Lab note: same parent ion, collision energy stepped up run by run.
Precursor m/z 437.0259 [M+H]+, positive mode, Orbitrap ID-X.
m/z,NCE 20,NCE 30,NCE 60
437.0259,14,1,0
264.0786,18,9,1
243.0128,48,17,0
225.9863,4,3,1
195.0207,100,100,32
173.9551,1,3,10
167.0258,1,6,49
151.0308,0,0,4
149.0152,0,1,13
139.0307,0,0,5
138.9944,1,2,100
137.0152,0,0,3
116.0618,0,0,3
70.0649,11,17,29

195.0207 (C10H8ClO2+) dominates at low energy and 138.9944 (C7H4ClO+) at high energy.
Question: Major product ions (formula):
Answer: 264.0786 C14H15ClNO2+; 243.0128 C9H12BrN2O+; 195.0207 C10H8ClO2+; 173.9551 C5H5BrNO+; 167.0258 C9H8ClO+; 149.0152 C9H6Cl+; 138.9944 C7H4ClO+; 70.0649 C4H8N+
Question: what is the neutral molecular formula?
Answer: C19H18BrClN2O3
Question: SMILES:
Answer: O=C(CCC(=O)N1CCC(Oc2ccc(Br)cn2)C1)c1ccc(Cl)cc1
